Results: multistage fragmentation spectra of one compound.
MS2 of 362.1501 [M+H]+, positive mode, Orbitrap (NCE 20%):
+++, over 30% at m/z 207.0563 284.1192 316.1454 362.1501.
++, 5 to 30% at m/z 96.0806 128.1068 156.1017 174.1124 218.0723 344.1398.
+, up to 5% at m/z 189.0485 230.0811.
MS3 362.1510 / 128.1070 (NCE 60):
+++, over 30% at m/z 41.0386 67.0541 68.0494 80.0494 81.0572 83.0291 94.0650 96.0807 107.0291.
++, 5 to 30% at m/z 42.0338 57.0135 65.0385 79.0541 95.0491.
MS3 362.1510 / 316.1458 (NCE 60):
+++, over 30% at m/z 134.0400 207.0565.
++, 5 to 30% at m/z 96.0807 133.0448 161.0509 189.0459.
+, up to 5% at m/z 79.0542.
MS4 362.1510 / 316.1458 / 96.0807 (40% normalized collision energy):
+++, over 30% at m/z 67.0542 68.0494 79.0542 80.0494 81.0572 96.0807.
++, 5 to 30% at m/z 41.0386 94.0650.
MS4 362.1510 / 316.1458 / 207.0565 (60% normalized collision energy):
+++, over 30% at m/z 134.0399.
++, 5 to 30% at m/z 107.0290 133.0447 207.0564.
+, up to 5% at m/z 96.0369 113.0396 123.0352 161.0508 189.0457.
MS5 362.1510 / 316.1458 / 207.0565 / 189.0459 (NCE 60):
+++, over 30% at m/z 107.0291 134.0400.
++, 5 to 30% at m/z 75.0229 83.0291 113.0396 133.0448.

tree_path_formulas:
C18H21FN3O4+, minus C11H7FN2O3 gives C7H14NO+
C18H21FN3O4+, minus CH2O2 gives C17H19FN3O2+, minus C11H9FN2O2 gives C6H10N+
{"formula": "C18H20FN3O4", "smiles": "COCC1(C(=O)O)CCN(C(=O)c2cc(-c3ccc(F)cc3)n[nH]2)CC1"}
